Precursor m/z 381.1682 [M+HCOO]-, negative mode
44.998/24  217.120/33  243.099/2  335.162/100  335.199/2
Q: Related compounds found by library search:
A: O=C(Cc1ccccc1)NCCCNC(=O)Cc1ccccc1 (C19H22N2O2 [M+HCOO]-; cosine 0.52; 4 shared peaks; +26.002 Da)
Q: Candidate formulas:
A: C20H23F3O (-0.3 ppm), C18H20N6O (+0.4 ppm), C15H29FN2OS2 (-1.6 ppm), C13H20F4N6 (+4.3 ppm); 20 CHNOPSFCl formulas within 5 ppm
Q: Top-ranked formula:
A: C18H20N6O
Q: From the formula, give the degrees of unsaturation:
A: 12
Q: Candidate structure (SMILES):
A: Cc1nc(NCCNC(=O)Cc2ccccc2)cc(-n2cccn2)n1
Q: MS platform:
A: Orbitrap ID-X
Q: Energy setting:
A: NCE 20%
